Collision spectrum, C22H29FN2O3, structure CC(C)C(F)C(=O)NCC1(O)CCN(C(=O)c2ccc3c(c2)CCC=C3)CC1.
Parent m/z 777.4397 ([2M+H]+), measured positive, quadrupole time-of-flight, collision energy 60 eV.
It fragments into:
strong (>30%): 157.065 [C11H9O+]
medium (5-30%): 216.163 [C11H21FN2O+] 215.155 [C11H20FN2O+] 186.131
weak (<5%): 186.127 [C13H16N+]
